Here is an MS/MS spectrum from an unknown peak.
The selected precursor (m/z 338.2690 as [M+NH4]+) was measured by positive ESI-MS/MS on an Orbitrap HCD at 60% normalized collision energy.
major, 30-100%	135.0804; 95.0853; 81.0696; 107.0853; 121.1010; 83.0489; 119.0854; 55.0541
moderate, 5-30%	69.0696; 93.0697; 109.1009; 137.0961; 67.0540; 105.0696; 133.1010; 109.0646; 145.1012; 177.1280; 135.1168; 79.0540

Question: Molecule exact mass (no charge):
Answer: 320.2351
Question: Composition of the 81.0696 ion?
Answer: C6H9+
Question: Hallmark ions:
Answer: 69.0696 = prenyl cation
Question: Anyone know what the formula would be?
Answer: C20H32O3
Question: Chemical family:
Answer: Prenol lipids / Diterpenoids
Question: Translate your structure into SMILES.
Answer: CC1=CC(=O)CC2C1(C)CCC(C)C2(C)CCC(C)CC(=O)O
Question: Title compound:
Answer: DITERPENE DERIV 329
Question: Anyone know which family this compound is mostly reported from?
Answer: Asteraceae
